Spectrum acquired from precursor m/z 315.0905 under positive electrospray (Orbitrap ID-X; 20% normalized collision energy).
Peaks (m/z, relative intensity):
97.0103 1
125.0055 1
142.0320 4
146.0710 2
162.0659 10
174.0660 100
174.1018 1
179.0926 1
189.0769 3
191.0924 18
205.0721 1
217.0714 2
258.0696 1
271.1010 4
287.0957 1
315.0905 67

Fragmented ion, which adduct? [M+H]+. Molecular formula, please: C15H14N4O2S. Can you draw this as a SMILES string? O=C(Cc1cccs1)N1CCc2nc3cc[nH]n3c(=O)c2C1.
